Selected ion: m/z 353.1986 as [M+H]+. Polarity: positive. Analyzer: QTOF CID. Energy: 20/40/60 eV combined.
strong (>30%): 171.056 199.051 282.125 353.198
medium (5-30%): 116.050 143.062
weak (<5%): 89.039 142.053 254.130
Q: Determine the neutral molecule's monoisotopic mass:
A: 352.1899
Q: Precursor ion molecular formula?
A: C20H25N4O2+
Q: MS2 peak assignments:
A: 282.125 C16H16N3O2+; 199.051 C11H7N2O2+; 171.056 C10H7N2O+
Q: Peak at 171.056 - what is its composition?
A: C10H7N2O+
Q: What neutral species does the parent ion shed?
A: C4H9N (pyrrolidine) to 282.125
Q: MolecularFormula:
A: C20H24N4O2
Q: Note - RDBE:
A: 11
Q: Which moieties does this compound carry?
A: amide; tertiary amine; benzene ring; pyrrolidine
Q: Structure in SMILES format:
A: c1(Oc2cccc(C(=O)N3CCCC3CN3CCCC3)c2)cnccn1
Q: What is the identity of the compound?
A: 2-(3-{2-[(pyrrolidin-1-yl)methyl]pyrrolidine-1-carbonyl}phenoxy)pyrazine
